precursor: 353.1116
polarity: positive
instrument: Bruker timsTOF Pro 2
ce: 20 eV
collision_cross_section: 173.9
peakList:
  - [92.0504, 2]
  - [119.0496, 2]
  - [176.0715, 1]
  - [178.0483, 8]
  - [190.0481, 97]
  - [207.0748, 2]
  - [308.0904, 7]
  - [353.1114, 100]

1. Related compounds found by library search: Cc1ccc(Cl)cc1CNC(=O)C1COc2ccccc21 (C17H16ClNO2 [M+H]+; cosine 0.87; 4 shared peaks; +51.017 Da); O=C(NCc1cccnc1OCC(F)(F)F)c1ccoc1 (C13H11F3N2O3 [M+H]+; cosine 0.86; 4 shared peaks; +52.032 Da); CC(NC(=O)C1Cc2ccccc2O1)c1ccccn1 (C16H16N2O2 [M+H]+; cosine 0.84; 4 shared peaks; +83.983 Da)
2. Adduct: [M+H]+
3. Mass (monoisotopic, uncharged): 352.1035
4. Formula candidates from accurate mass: C13H21ClN2O7 (+1.7 ppm), C17H15F3N2O3 (+2.4 ppm), C15H17F5N2S (+3.0 ppm); 105 CHNOPSFCl formulas within 10 ppm
5. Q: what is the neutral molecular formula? C17H15F3N2O3
6. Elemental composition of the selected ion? C17H16F3N2O3+
7. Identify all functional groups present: amide, benzene ring, pyridine, trifluoromethyl
8. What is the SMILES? O=C(NCc1cccnc1OCC(F)(F)F)C1Cc2ccccc2O1
